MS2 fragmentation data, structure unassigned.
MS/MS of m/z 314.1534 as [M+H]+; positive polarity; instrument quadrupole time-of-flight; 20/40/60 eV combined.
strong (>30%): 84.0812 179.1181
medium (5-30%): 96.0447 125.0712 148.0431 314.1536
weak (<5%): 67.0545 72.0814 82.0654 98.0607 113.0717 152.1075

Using [M+H]+, the arithmetic 314.1534 - 1.0073 gives 313.1461 Da for M.
Formula: C14H23N3O3S, +0.4 ppm, RDBE 5 (one of 33 candidates at 10 ppm).
Going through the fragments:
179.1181 C10H15N2O+, loss of C4H9NO2S
148.0431 C5H10NO2S+, loss of C9H14N2O
125.0712 C6H9N2O+, loss of C8H15NO2S
96.0447 C5H6NO+, loss of C9H18N2O2S
84.0812 C5H10N+, loss of C9H14N2O3S; tetrahydropyridinium (piperidine type)
This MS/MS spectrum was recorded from N#CCCCC(=O)N1CCC(S(=O)(=O)N2CCCC2)CC1, which has the formula C14H23N3O3S.
Isomeric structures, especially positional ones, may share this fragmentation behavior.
